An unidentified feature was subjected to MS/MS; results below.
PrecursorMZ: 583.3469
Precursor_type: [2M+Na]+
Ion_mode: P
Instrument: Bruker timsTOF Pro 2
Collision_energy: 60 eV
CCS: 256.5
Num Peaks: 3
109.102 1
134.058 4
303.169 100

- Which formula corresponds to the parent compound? C15H24N2O3
- Top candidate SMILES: CC(C)c1cc(C(=O)NC2CCCCCC2CO)no1
